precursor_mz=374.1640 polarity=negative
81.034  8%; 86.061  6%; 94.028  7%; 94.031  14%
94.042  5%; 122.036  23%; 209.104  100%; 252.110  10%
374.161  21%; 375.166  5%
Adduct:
[M-H]-
State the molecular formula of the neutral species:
C18H22FN5O3
What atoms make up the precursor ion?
C18H21FN5O3-
What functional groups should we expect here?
amide; urea; benzene ring; morpholine; pyrazole; aryl fluoride
Compound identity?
1-[2-(3-fluorophenyl)ethyl]-3-{1-[2-(morpholin-4-yl)-2-oxoethyl]-1H-pyrazol-3-yl}urea
Please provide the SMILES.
O=C(NCCc1cccc(F)c1)Nc1ccn(CC(=O)N2CCOCC2)n1
Which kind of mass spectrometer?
Bruker timsTOF Pro 2
CE:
20 eV
Collision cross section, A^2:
194.0
